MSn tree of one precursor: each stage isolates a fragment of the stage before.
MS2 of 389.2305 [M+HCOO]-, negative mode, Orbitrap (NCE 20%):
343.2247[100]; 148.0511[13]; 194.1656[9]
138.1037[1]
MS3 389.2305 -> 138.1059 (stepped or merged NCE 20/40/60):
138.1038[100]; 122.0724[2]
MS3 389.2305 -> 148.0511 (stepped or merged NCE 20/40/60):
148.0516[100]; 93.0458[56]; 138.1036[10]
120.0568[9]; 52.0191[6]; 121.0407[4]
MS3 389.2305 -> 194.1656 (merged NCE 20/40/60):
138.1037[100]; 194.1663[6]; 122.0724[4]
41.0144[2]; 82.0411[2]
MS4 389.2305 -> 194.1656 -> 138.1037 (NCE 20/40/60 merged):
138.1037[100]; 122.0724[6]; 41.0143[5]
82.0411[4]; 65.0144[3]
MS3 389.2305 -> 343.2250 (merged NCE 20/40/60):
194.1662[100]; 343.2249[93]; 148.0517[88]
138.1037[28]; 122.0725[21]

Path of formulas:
C19H29N6O3- -(C12H23N3O2)-> C7H6N3O-
C19H29N6O3- -(C8H9N3O3)-> C11H20N3- -(C4H8)-> C7H12N3-
C19H29N6O3- -(CH2O2)-> C18H27N6O-
Q: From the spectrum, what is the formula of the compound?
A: C18H28N6O
Q: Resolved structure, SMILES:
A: Cc1nccc(CNC(=O)Nc2cc(C(C)(C)C)nn2C(C)(C)C)n1
